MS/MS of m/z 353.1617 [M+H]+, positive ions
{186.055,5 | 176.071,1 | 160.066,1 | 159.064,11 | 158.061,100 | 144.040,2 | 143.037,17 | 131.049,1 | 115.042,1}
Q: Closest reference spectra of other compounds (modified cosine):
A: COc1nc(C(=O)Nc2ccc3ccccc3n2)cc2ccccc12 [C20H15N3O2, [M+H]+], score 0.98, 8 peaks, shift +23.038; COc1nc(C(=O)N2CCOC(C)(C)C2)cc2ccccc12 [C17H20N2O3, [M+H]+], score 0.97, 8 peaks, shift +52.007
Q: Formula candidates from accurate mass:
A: C12H20N10OS (+0.6 ppm), C19H20N4O3 (+2.5 ppm), C12H17FN10O2 (+6.9 ppm), C16H30ClO4P (-7.4 ppm), C12H25FN6OS2 (+8.2 ppm); 55 CHNOPSFCl formulas within 10 ppm
Q: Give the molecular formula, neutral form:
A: C19H20N4O3
Q: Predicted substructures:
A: amide; methoxy; benzene ring; pyridine; piperidine
Q: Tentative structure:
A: c1cccc2cc(C(=O)N3CCC(c4nc(C)no4)CC3)nc(OC)c12
Q: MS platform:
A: Bruker timsTOF Pro 2
Q: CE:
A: 40 eV
Q: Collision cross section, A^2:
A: 183.1
